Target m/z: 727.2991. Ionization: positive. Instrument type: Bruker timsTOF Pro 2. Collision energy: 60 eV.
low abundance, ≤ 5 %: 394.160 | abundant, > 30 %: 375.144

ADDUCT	[2M+Na]+
FORMULA	C19H20N4O3
